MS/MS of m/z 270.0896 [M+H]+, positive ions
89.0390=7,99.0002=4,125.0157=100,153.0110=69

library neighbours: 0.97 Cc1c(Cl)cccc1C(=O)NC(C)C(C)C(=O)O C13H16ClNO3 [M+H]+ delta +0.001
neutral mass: 269.0819
formula: C13H16ClNO3
precursor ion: C13H17ClNO3+
diagnostic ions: 125.0157 = chlorobenzyl
groups: carboxylic acid, amide, benzene ring, aryl chloride
smiles: O=C(O)CN(C(=O)c1cccc(Cl)c1C)C(C)C
name: 2-[1-(3-chloro-2-methylphenyl)-N-(propan-2-yl)formamido]acetic acid
instrument: Bruker timsTOF Pro 2
collision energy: 40 eV
ccs: 157.3
